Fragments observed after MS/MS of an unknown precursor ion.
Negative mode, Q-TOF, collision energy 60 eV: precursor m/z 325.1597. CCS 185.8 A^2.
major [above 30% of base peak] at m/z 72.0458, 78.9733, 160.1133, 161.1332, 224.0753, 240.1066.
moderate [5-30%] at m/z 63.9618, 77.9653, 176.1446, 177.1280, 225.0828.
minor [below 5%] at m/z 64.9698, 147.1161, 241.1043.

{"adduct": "[M-H]-", "formula": "C16H26N2O3S", "smiles": "CNC(=O)CCNS(=O)(=O)c1c(C)cc(C(C)(C)C)cc1C"}
